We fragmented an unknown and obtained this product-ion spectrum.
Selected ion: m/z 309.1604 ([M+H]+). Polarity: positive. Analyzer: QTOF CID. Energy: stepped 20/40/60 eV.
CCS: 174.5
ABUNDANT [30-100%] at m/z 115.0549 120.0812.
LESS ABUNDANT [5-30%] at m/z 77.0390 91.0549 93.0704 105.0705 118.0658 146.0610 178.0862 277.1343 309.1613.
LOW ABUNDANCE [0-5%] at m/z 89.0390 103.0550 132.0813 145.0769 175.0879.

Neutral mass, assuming [M+H]+: 309.1604 - 1.0073 = 308.1531 Da.
For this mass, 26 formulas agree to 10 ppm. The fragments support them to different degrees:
C16H21FN2O3 -1.6 ppm, 92%
C19H20N2O2 +2.1 ppm, 100%
C14H21ClN6 +4.9 ppm, 92%
C12H17FN8O +7.1 ppm, 100%
C16H24N2O2S -8.8 ppm, 92%
Equal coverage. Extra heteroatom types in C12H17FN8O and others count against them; C19H20N2O2 stands (+2.1 ppm, RDBE 11).
Peak-by-peak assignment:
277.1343 C18H17N2O+, loss of methanol (CH4O)
146.0610 C9H8NO+, loss of C10H13NO
120.0812 C8H10N+, loss of C11H11NO2
115.0549 C9H7+, loss of C10H14N2O2
105.0705 C8H9+, loss of C11H12N2O2
93.0704 C7H9+, loss of C12H12N2O2
91.0549 C7H7+, loss of C12H14N2O2; benzyl/tropylium
Cleavage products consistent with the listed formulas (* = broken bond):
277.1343 *Cc1ccccc1CNC(=O)NCC#Cc1ccccc1
146.0610 *Cc1ccccc1CNC(*)=O
120.0812 *Cc1ccccc1CN*
115.0549 *CC#Cc1ccccc1
Taken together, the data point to COCc1ccccc1CNC(=O)NCC#Cc1ccccc1 (C19H20N2O2).
